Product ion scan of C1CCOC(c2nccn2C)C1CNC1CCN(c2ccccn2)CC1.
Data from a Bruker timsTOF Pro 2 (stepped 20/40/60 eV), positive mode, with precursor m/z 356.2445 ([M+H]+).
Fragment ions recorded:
ions <- data.frame(mz = c(78.035, 107.061, 121.077, 133.077, 161.108, 167.119, 179.119, 356.246),
  RelativeIntensity = c(4, 31, 12, 8, 13, 32, 21, 100))
